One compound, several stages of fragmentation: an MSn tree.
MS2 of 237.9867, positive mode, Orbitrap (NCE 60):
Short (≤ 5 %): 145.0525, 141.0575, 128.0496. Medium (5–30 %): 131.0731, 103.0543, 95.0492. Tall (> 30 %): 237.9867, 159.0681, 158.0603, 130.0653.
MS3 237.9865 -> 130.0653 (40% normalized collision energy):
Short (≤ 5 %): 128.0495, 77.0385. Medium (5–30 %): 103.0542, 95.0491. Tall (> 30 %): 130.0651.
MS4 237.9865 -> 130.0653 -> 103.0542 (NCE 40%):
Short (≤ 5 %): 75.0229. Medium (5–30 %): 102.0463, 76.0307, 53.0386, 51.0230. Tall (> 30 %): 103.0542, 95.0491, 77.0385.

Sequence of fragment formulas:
C10H9BrNO+ -(CHBrO)-> C9H8N+ -(CHN)-> C8H7+
Adduct: [M+H]+
Formula: C10H8BrNO
Class: Haloquinolines
Smiles: Cc1cc(Br)c(O)c2ncccc12
Name: Tilbroquinol
